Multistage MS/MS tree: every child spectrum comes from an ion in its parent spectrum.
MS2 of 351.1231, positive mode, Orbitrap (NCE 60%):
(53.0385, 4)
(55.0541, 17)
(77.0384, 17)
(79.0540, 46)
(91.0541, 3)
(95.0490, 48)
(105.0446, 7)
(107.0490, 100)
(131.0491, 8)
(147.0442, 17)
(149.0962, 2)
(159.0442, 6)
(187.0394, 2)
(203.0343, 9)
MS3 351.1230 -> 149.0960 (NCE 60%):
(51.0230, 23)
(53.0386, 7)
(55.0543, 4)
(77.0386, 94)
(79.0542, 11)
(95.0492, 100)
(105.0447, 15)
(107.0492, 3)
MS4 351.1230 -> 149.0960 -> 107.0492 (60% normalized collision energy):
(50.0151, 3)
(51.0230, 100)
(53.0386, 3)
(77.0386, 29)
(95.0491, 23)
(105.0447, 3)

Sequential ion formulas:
C21H19O5+ -(C11H6O4)-> C10H13O+ -(C3H6)-> C7H7O+
{"adduct": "[M+H]+", "formula": "C21H18O5", "class": "Furanocoumarins", "smiles": "c1cccc(OCCCCOc2c3ccoc3cc3oc(=O)ccc23)c1", "name": "5-(4-Phenoxybutoxy)psoralen"}
